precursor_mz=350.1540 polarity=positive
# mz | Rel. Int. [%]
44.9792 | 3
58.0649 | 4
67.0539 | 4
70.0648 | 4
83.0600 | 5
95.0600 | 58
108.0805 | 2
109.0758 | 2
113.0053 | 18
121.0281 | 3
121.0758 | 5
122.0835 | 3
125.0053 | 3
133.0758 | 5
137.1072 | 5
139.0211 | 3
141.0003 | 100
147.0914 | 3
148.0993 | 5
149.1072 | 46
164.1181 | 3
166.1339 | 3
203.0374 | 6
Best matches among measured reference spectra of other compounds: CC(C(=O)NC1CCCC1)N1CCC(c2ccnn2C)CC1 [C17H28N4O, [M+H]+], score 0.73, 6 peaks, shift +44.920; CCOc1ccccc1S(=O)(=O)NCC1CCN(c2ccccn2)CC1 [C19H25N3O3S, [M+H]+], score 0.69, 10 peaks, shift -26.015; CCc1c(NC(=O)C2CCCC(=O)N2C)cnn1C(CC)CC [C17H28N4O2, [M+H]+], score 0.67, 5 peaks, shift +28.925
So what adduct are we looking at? [M+H]+
Calculate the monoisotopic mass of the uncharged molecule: 349.1460
Predicted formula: C17H23N3O3S
Label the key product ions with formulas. 149.1072 C9H13N2+, 141.0003 C6H5O2S+, 113.0053 C5H5OS+, 95.0600 C5H7N2+, 83.0600 C4H7N2+
Groups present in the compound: sulfonamide; benzene ring; piperidine; pyrazole
What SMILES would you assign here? CCOc1ccccc1S(=O)(=O)N1CCCC(c2cnn(C)c2)C1
Which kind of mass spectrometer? Orbitrap ID-X
CE: NCE 45%
